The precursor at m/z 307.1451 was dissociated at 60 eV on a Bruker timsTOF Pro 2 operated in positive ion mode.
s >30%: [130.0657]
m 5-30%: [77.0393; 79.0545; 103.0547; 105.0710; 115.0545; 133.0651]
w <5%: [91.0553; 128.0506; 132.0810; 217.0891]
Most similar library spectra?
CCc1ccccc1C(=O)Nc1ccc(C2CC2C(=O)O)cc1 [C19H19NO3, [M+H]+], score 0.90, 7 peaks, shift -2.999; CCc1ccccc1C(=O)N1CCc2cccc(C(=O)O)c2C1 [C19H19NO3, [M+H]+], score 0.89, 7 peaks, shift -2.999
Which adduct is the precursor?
[M+H]+
What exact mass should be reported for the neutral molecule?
306.1368
Formulas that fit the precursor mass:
C7H21F2N6O3P (-0.8 ppm), C17H23O3P (-2.1 ppm), C19H18N2O2 (+3.3 ppm), C11H22N4O4S (+5.4 ppm), C12H15FN8O (+8.3 ppm); 34 CHNOPSFCl formulas within 10 ppm
Top-ranked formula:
C19H18N2O2
Deduce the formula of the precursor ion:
C19H19N2O2+
Top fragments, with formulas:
130.0657 C9H8N+; 115.0545 C9H7+; 105.0710 C8H9+; 103.0547 C8H7+; 77.0393 C6H5+
functional_groups:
amide; alcohol; benzene ring; indole
Suggested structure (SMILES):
O=C(Cc1c[nH]c2ccccc12)NC1c2ccccc2CC1O
